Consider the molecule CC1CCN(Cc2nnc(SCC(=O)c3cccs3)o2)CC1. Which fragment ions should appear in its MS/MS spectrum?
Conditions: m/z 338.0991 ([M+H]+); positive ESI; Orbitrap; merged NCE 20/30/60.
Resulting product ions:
44.049 5 C2H6N+
69.070 4 C5H9+
70.065 11 C4H8N+
112.112 100 C7H14N+
338.100 4 C15H20N3O2S2+
